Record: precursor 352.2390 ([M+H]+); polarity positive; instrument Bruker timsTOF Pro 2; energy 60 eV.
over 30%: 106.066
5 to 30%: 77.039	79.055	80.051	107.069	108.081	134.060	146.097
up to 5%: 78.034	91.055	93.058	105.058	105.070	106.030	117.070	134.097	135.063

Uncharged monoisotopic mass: 351.2311. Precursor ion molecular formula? C22H30N3O+. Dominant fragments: 146.097 C10H12N+; 134.060 C8H8NO+; 108.081 C7H10N+; 106.066 C7H8N+; 93.058 C6H7N+; 80.051 C5H6N+; 79.055 C6H7+; 77.039 C6H5+. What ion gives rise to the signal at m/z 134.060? C8H8NO+. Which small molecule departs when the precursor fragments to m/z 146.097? C12H18N2O. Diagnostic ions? 77.039 = phenyl. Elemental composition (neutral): C22H29N3O. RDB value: 10. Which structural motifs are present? amide; tertiary amine; benzene ring. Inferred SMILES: CC(C)C(CNC(=O)c1cc[nH]c1C1CC1)N1CCc2ccccc2C1.
